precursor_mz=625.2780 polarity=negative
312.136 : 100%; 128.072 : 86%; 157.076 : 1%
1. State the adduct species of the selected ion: [2M-H]-
2. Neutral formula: C17H19N3O3
3. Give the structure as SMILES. CC1(C(=O)O)CCN(C(=O)Cc2ccc(-n3cccn3)cc2)C1
4. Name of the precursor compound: 3-methyl-1-{2-[4-(1H-pyrazol-1-yl)phenyl]acetyl}pyrrolidine-3-carboxylic acid
5. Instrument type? Bruker timsTOF Pro 2
6. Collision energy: 20/40/60 eV combined
7. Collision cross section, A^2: 237.5
